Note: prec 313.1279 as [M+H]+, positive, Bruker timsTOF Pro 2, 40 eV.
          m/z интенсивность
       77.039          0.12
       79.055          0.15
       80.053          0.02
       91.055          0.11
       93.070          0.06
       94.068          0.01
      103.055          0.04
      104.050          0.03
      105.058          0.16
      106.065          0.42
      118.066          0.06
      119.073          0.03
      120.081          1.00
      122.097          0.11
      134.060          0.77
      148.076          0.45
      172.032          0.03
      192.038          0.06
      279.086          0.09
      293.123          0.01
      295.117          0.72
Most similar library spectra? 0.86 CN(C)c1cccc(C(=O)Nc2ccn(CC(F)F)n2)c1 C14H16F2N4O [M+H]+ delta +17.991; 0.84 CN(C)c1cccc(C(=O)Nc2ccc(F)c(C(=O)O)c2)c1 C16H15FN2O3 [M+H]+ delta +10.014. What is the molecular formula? C14H15F3N4O. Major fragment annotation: 295.117 C14H14F3N4+; 148.076 C9H10NO+; 134.060 C8H8NO+; 122.097 C8H12N+; 120.081 C8H10N+; 106.065 C7H8N+; 79.055 C6H7+; 77.039 C6H5+. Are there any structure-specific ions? 77.039 = phenyl. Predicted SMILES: CN(C)c1cccc(C(=O)Nc2cc(C(F)(F)F)n(C)n2)c1.
